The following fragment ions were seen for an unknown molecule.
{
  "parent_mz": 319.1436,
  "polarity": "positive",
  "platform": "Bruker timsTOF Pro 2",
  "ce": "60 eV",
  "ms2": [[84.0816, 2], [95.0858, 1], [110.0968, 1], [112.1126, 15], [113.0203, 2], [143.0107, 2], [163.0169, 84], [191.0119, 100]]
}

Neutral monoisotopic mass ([M+H]+): 319.1436 - 1.0073 = 318.1363 Da
Entry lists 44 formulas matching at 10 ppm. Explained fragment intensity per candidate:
C10H16F2N8O2 -0.3 ppm, 100%
C12H22N4O4S +0.5 ppm, 100%
C10H24F2N4OS2 +1.1 ppm, 99%
C15H18F4N2O +2.5 ppm, 100%
C15H18F4N2O or C10H16F2N8O2? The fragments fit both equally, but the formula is C15H18F4N2O (+2.5 ppm, RDBE 6).
Fragment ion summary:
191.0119 C8H3F4O+, loss of C7H16N2
163.0169 C7H3F4+, loss of C8H16N2O
112.1126 C7H14N+, loss of C8H5F4NO
Best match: O=C(NCCC1CCCNC1)c1cccc(C(F)(F)F)c1F [C15H18F4N2O]
